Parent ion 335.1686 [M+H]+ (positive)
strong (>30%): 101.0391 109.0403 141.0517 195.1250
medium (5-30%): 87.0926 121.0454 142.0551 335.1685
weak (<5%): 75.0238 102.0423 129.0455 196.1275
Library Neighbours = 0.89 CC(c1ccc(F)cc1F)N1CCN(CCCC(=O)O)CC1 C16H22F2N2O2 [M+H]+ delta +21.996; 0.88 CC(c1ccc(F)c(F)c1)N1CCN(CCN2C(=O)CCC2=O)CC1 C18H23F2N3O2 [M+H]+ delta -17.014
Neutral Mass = 334.1605
Candidate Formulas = C16H27FO4S (-0.3 ppm), C14H21F3N4O2 (-1.0 ppm), C17H20F2N4O (+2.4 ppm), C11H23ClN8O2 (-5.8 ppm), C11H25ClF2N4O3 (+9.0 ppm); 38 CHNOPSFCl formulas within 10 ppm
Formula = C17H20F2N4O
Precursor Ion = C17H21F2N4O+
Smiles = c1(F)ccc(C(C)N2CCN(C(=O)c3cn[nH]c3C)CC2)c(F)c1
Instrument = Bruker timsTOF Pro 2
Collision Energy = stepped 20/40/60 eV
Ccs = 180.5
